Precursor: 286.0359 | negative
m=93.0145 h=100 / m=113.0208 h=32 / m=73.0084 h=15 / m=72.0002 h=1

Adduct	[M-H]-
Formula	C12H11F2NO3S
Smiles	OC(=O)C1(NC(=O)c2cc(F)ccc2F)CCSC1
Instrument	Bruker timsTOF Pro 2
Collision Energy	60 eV
Ccs	161.8
